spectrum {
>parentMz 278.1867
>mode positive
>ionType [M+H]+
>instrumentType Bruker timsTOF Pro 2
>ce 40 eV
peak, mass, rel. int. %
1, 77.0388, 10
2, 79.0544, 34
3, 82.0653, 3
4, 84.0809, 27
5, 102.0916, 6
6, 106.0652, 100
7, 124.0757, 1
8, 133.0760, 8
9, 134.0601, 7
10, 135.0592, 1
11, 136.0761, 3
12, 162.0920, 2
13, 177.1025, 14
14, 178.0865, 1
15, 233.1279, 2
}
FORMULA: C15H23N3O2
SMILES: CCc1cccc(C(=O)N2CCOC(CN(C)C)C2)n1
